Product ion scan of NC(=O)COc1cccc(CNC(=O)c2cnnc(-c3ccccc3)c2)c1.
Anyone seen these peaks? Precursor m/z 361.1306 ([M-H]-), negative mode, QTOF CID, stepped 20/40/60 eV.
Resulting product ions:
<x>120.0458 147.0561 148.0388 148.0590 205.0622 303.1284 304.1001 361.1291</x>
<RelativeIntensity>9 23 18 18 49 24 9 100</RelativeIntensity>
<ann>"C7H6NO-" "" "C8H6NO2-" "" "C10H9N2O3-" "" "" "C20H17N4O3-"</ann>
